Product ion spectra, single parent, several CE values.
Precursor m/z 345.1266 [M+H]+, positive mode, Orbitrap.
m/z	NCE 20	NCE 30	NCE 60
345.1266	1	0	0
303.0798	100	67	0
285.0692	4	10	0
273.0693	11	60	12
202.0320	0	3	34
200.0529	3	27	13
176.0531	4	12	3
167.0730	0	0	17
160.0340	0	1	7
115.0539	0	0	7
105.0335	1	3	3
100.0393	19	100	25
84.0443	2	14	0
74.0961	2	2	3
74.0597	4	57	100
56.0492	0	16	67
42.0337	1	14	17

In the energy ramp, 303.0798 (C15H15N2O3S+) starts as the base peak and 74.0597 (C3H8NO+) ends as it.
1. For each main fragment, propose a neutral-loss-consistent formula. 303.0798 C15H15N2O3S+, 273.0693 C14H13N2O2S+, 202.0320 C11H8NOS+, 200.0529 C12H10NS+, 176.0531 C10H10NS+, 100.0393 C4H6NO2+, 84.0443 C4H6NO+, 74.0597 C3H8NO+
2. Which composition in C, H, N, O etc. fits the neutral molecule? C18H20N2O3S
3. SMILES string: s1cccc1-c1cccc(N2C(=O)C(COC(C)C)N(C)C2=O)c1
